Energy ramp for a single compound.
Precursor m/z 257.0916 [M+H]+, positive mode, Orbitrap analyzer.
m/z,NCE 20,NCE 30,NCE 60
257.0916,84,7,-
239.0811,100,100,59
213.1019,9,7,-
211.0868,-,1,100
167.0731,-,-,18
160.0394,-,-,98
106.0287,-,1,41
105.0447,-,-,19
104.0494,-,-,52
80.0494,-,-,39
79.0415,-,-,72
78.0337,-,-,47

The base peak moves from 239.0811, C14H11N2O2+, at the lowest energy to 211.0868, C13H11N2O+, at the highest.
fragments	239.0811 C14H11N2O2+, 211.0868 C13H11N2O+, 160.0394 C9H6NO2+, 106.0287 C6H4NO+, 105.0447 C6H5N2+, 104.0494 C7H6N+, 80.0494 C5H6N+, 79.0415 C5H5N+
formula	C14H12N2O3
smiles	O=C(O)c1cccc(C)c1NC(=O)c1ccncc1
